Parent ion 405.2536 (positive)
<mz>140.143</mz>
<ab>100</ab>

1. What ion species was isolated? [M+H]+
2. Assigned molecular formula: C26H32N2O2
3. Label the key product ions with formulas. 140.143 C9H18N+
4. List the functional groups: amide; lactam; benzene ring
5. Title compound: EiM08-30860
6. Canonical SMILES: N(CCc1ccccc1)C(=O)C1c2ccccc2C(=O)N(CC(C)C)C12CCCC2
7. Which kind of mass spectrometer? Orbitrap ID-X
8. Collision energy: 15% (normalized)
